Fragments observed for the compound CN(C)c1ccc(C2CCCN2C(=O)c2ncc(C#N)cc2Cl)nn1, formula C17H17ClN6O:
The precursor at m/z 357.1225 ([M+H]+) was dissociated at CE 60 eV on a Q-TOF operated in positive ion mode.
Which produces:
176.119 (59, C10H14N3+), 174.103 (27, C10H12N3+), 161.095 (94), 160.087 (53, C9H10N3+), 148.087 (32, C8H10N3+), 146.072 (34), 136.991 (47, C6H2ClN2+), 134.087 (44), 133.077 (100), 132.082 (50), 132.068 (88, C8H8N2+), 131.061 (66, C8H7N2+), 119.061 (62), 118.066 (26, C8H8N+), 118.053 (71, C7H6N2+), 106.066 (54), 93.058 (28), 91.055 (41), 79.054 (32), 77.039 (29)
Collision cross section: 186.1
